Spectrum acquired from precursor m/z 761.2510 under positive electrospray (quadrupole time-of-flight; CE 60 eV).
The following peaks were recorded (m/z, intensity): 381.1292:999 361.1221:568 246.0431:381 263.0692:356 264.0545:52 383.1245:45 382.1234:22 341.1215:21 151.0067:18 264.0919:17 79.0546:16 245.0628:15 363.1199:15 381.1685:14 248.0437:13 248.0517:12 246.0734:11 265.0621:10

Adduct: [2M+H]+
Neutral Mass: 380.1215
Precursor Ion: C36H39Cl2F4N8O2+
Formula: C18H19ClF2N4O
Smiles: O=C(NC1CCC(F)(F)CC1)c1nc(C2CC2)n(-c2ccccc2Cl)n1
